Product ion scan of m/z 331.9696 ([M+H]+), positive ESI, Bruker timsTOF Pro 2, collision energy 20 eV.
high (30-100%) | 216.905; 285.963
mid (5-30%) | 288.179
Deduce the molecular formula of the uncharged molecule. C12H11BrClNO3
Note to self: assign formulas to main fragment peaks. 285.963 C11H10BrClNO+; 216.905 C7H3BrClO+
Best-matching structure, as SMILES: O=C(O)C1CCCN1C(=O)c1cc(Br)ccc1Cl
